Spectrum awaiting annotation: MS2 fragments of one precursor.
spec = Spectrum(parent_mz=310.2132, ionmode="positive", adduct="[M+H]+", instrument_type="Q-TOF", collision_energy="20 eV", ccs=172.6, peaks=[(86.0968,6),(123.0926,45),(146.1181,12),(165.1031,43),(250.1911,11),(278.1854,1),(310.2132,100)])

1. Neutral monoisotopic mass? 309.2052
2. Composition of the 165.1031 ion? C9H13N2O+
3. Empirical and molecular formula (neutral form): C16H27N3O3
4. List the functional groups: ester, amide, methoxy, pyrazole
5. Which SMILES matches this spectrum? CCCC(C)(NC(=O)CCc1c(C)nn(C)c1C)C(=O)OC
